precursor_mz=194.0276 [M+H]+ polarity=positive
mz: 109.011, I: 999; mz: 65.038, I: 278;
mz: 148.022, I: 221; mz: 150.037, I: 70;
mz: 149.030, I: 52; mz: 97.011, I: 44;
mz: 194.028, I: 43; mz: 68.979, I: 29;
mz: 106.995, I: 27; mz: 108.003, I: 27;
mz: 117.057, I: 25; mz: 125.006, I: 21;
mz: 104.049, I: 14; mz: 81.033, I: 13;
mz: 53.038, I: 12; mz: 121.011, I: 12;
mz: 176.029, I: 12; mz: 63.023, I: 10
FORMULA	C9H7NO2S
PRECURSOR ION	C9H8NO2S+
FRAGMENTS	150.037 C8H8NS+, 149.030 C8H7NS+, 148.022 C8H6NS+
GROUPS	carboxylic acid, benzene ring, thiazole
SMILES	Cc1nc2ccc(C(=O)O)cc2s1
INSTRUMENT	Orbitrap ID-X
COLLISION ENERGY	NCE 60%
